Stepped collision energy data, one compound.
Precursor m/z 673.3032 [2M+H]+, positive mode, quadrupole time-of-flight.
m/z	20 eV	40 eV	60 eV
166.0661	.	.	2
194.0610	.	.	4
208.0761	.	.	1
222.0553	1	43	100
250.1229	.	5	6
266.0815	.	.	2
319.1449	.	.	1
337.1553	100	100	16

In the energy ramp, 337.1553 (C20H21N2O3+) starts as the base peak and 222.0553 (C14H8NO2+) ends as it.
Formula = C20H20N2O3
Smiles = CC1(C)CN(C(=O)c2ccc3noc(-c4ccccc4)c3c2)CCO1
